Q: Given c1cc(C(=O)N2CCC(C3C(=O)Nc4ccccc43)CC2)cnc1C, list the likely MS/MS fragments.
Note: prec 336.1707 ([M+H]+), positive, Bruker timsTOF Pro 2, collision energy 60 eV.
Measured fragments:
92.0503 999
93.0577 584
120.0452 246
122.0610 146
107.0739 63
65.0398 53
149.0719 46
82.0663 43
84.0822 33
78.0349 29
163.0870 22
CCS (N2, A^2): 184.5
